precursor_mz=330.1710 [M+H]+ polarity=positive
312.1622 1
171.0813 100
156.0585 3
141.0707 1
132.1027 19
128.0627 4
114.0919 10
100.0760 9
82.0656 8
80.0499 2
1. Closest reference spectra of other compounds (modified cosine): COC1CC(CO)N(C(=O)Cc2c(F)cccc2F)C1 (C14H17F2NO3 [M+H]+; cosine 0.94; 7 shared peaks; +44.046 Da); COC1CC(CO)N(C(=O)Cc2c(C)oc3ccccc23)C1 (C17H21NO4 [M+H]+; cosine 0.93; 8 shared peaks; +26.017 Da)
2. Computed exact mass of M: 329.1627
3. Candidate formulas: C20H19N5 (-1.0 ppm), C19H23NO4 (+3.1 ppm), C13H24N5O3P (+6.2 ppm), C14H21F2N5O2 (-7.9 ppm), C12H28FN3O2S2 (+9.2 ppm); 35 CHNOPSFCl formulas within 10 ppm
4. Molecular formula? C19H23NO4
5. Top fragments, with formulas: 171.0813 C12H11O+, 132.1027 C6H14NO2+, 114.0919 C6H12NO+, 100.0760 C5H10NO+, 82.0656 C5H8N+
6. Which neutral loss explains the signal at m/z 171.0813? C7H13NO3
7. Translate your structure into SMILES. COc1ccc2cccc(CC(=O)N3CC(OC)CC3CO)c2c1
8. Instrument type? Bruker timsTOF Pro 2
9. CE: 40 eV
